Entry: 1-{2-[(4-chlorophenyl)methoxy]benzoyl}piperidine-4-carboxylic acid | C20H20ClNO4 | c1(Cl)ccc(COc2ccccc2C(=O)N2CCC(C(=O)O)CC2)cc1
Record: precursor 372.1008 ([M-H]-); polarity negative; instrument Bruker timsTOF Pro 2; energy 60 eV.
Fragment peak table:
strong (>30%): 77.0398 [C6H5-] 93.0358 [C6H5O-] 111.0002 [C6H4Cl-] 118.0309 [C7H4NO-] 128.0737 [C6H10NO2-] 157.0678 [C11H9O-] 202.0881 [C12H12NO2-] 243.0176
medium (5-30%): 132.0453 [C8H6NO-] 134.0730 147.0442 204.1066 [C12H14NO2-]
